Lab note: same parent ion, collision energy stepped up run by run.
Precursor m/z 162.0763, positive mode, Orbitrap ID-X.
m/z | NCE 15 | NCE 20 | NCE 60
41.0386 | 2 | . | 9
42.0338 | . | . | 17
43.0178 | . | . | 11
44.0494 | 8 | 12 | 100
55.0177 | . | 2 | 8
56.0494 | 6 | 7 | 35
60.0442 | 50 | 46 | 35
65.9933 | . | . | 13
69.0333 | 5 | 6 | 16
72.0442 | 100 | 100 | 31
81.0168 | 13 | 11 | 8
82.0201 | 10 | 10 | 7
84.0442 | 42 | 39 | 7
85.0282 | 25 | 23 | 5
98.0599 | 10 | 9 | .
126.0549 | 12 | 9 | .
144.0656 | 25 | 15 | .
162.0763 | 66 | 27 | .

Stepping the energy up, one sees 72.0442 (C3H6NO+) lose its lead to 44.0494 (C2H6N+).
- In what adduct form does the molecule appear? [M+H-H2O]+
- Assign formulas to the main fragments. 144.0656 C6H10NO3+, 126.0549 C6H8NO2+, 85.0282 C4H5O2+, 84.0442 C4H6NO+, 72.0442 C3H6NO+, 69.0333 C4H5O+, 60.0442 C2H6NO+, 56.0494 C3H6N+
- Composition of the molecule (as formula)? C6H13NO5
- So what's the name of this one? 2-Amino-2-Deoxy-D-Glucopyranose
- Inferred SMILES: NC1C(O)OC(CO)C(O)C1O
